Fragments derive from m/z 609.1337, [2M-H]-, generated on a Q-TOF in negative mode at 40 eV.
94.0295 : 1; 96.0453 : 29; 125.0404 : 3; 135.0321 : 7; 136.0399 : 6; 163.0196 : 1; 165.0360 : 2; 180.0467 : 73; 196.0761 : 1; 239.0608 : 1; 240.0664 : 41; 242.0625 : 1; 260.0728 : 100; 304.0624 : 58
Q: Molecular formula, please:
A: C15H12FNO5
Q: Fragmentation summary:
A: 304.0624 C15H11FNO5-; 260.0728 C14H11FNO3-; 240.0664 C14H10NO3-; 180.0467 C9H7FNO2-; 136.0399 C7H6NO2-; 125.0404 C7H6FO-; 96.0453 C5H6NO-
Q: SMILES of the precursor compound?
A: C1(C(=O)NCc2ccc(C(=O)O)o2)Cc2cccc(F)c2O1
